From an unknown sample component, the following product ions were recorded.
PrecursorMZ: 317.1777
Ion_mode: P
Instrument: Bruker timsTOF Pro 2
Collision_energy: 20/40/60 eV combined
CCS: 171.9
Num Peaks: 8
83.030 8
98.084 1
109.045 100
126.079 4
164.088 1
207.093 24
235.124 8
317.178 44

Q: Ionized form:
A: [M+H]+
Q: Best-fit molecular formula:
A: C17H21FN4O
Q: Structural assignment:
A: C1CN(Cc2ccccc2F)CCCN1c1nc(C2CC2)no1
